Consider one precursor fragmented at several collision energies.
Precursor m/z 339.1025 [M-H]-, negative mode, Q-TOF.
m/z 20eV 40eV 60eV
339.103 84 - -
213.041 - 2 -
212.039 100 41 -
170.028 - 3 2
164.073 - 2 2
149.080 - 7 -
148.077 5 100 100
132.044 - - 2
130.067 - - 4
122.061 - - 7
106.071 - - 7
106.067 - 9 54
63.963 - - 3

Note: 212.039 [C9H10NO3S-] is the top peak at low CE, replaced by 148.077 [C9H10NO-] once the energy is high.
Formula: C15H20N2O5S
Smiles: CC(=O)Nc1cc(S(=O)(=O)N2CCCCC2C(=O)O)ccc1C
